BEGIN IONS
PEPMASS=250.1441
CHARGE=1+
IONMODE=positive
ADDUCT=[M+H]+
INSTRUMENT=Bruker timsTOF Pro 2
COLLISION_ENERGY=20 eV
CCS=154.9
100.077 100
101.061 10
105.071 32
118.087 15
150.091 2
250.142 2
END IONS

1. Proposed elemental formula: C14H19NO3
2. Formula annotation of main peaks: 118.087 C5H12NO2+; 105.071 C8H9+; 100.077 C5H10NO+
3. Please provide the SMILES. Cc1cccc(CC(=O)NC(C)CCC(=O)O)c1
